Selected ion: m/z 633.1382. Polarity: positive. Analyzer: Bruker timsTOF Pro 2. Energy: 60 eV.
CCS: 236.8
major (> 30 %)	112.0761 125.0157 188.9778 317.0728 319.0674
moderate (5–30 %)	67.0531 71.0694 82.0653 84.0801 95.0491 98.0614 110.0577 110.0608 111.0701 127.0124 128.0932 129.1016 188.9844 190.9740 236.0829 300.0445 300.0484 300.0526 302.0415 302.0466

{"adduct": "[2M+H]+", "formula": "C13H17ClN2O3S", "smiles": "Cc1c(Cl)cccc1S(=O)(=O)NCC1(C)CCC(=O)N1"}
